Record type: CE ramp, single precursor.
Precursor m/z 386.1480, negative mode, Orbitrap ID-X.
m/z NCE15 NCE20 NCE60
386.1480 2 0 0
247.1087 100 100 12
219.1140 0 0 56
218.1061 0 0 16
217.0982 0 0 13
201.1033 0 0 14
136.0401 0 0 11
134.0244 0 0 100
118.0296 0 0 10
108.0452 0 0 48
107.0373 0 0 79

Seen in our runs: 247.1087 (C13H15N2O3-) tops the low-energy scan, 134.0244 (C7H4NO2-) tops the high-energy scan.
Adduct: [M-H]-
Fragments: 247.1087 C13H15N2O3-, 219.1140 C12H15N2O2-, 218.1061 C12H14N2O2-, 217.0982 C12H13N2O2-, 201.1033 C12H13N2O-, 136.0401 C7H6NO2-, 134.0244 C7H4NO2-, 108.0452 C6H6NO-
Formula: C18H21N5O5
Smiles: Cc1noc(CNC(=O)N2CCC(C(=O)Nc3ccc4c(c3)OCO4)CC2)n1
